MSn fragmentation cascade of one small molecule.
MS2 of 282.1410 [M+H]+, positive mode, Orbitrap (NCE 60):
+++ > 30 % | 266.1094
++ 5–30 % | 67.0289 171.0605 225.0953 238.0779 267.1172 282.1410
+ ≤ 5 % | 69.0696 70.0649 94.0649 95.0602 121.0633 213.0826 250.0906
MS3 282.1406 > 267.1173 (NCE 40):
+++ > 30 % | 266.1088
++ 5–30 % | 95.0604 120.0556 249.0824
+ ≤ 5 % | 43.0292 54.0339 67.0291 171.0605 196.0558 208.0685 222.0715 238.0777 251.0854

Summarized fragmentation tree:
C17H17FN3+ -(CH3)-> C16H14FN3+
formula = C17H16FN3
smiles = CC(C)c1cc(-c2ccc(F)c3ccccc23)nc(N)n1
